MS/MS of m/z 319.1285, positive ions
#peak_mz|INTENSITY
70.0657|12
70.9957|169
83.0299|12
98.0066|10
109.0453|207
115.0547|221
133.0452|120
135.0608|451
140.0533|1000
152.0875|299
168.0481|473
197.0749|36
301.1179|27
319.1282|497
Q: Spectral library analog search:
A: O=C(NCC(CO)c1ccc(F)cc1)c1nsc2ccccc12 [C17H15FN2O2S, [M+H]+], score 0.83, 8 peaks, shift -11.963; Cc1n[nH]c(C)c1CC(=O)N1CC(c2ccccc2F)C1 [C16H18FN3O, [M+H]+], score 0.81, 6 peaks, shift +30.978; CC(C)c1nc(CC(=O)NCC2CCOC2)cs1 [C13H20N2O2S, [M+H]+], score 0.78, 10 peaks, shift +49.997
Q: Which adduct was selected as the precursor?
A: [M+H]+
Q: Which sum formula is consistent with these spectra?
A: C17H19FN2OS
Q: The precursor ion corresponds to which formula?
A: C17H20FN2OS+
Q: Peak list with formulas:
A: 197.0749 C9H13N2OS+, 168.0481 C8H10NOS+, 152.0875 C9H11FN+, 140.0533 C7H10NS+, 135.0608 C9H8F+, 133.0452 C9H6F+, 115.0547 C9H7+, 109.0453 C7H6F+
Q: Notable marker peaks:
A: 109.0453 = fluorobenzyl
Q: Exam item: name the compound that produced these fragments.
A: N-[2-(4-fluorophenyl)cyclopropyl]-2-[2-(propan-2-yl)-1,3-thiazol-4-yl]acetamide
Q: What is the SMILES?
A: CC(C)c1nc(CC(=O)NC2CC2c2ccc(F)cc2)cs1
Q: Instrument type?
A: Bruker timsTOF Pro 2
Q: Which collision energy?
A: stepped 20/40/60 eV
Q: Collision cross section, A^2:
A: 181.8
